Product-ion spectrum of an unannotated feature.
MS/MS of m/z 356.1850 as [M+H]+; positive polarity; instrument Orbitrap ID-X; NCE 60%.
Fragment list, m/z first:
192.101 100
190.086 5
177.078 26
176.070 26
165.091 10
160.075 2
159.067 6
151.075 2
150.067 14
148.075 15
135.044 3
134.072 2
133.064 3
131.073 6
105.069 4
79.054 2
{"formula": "C21H25NO4", "class": "Alkaloids and derivatives > Protoberberine alkaloids and derivatives", "smiles": "COc1cc2c(cc1OC)C1Cc3ccc(OC)c(OC)c3CN1CC2", "name": "Rotundine"}
